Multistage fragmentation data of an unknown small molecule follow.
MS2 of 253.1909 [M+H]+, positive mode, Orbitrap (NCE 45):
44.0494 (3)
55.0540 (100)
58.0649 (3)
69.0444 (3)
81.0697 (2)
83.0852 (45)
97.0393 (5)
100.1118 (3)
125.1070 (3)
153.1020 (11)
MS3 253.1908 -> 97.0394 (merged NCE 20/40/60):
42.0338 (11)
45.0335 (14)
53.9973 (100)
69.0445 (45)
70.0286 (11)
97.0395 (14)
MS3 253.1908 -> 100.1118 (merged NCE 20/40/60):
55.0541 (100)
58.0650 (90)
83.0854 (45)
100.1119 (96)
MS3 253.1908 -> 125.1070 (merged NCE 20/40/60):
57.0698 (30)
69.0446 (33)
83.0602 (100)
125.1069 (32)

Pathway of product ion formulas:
C14H25N2O2+ -(C10H20O)-> C4H5N2O+
C14H25N2O2+ -(C8H11NO2)-> C6H14N+
C14H25N2O2+ -(C7H12O2)-> C7H13N2+
Formula: C14H24N2O2. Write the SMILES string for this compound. N1=C(C2=NC(CC(C)C)CO2)OCC1CC(C)C.
